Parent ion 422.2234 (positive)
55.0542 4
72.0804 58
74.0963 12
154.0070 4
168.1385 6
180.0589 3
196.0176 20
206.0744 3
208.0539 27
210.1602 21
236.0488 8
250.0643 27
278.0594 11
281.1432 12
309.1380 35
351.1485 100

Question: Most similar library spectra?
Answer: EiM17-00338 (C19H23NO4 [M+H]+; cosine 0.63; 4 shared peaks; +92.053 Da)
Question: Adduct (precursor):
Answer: [M+H]+
Question: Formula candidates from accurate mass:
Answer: C16H30F2N7O2P (-1.3 ppm), C20H31F4N3S (-3.2 ppm), C20H31N5O3S (+3.2 ppm), C18H33F2N5S2 (+3.7 ppm), C19H33ClFN3O4 (+4.2 ppm); 43 CHNOPSFCl formulas within 5 ppm
Question: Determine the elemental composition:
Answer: C20H31N5O3S
Question: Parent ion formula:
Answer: C20H32N5O3S+
Question: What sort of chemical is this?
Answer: N-arylamides
Question: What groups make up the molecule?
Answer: amide; piperidine; pyrrolidine; thiazole
Question: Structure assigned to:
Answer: N-BUTYL-1-[4-ACETAMIDO-5-(PYRROLIDINE-1-CARBONYL)-1,3-THIAZOL-2-YL]PIPERIDINE-4-CARBOXAMIDE
Question: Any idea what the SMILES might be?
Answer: CCCCNC(=O)C1CCN(c2nc(NC(C)=O)c(C(=O)N3CCCC3)s2)CC1
Question: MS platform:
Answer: Orbitrap ID-X
Question: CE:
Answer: merged NCE 15/20/30/60
